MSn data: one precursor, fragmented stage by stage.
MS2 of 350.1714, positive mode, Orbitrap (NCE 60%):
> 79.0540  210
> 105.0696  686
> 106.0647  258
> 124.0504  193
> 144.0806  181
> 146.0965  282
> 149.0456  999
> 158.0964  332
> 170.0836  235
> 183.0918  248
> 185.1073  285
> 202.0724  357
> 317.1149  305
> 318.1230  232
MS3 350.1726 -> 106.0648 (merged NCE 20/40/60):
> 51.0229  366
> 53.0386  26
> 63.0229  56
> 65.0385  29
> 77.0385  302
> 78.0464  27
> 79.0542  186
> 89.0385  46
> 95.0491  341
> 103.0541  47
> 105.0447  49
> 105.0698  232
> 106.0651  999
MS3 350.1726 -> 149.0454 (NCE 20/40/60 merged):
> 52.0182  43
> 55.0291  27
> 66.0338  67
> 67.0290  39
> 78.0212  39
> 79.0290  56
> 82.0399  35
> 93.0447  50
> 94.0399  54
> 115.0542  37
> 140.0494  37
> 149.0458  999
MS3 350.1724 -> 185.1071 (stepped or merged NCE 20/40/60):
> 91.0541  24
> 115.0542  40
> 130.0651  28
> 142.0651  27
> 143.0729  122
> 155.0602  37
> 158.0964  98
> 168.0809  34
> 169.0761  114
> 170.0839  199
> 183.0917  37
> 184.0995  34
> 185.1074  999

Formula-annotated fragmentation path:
C18H20N7O+ -(C12H15N3)-> C6H5N4O+
C18H20N7O+ -(C6H7N5O)-> C12H13N2+
ADDUCT	[M+H]+
FORMULA	C18H19N7O
SMILES	Cc1ccc(C)c(-n2ncc(Nc3nc4c(cnn4C)c(=O)[nH]3)c2C)c1
